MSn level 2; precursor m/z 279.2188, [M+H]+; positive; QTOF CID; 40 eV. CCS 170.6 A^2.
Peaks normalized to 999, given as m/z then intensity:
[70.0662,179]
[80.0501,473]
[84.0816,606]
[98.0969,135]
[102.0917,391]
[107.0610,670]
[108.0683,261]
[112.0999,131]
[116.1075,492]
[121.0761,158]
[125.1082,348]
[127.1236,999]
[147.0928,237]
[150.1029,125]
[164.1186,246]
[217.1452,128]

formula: C15H26N4O
smiles: COCCN1C(C)CN(Cc2ccnc(N)c2)CC1C
